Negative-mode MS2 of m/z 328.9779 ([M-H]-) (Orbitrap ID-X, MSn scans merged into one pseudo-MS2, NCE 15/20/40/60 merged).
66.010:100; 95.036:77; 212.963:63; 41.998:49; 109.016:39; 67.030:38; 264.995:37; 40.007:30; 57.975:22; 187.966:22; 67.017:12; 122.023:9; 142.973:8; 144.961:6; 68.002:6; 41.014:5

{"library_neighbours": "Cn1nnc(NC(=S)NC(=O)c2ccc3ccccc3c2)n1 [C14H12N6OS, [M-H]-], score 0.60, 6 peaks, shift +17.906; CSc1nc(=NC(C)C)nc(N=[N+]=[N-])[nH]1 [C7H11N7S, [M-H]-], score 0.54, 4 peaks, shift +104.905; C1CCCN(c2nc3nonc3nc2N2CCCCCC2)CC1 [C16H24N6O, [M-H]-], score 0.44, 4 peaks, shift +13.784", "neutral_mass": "329.9857", "formula": "C10H8Cl2N6OS", "diagnostic_ions": "41.998 = cyanate", "rdbe": "9", "smiles": "Cn1nnc(NC(=S)NC(=O)c2cc(Cl)ccc2Cl)n1"}
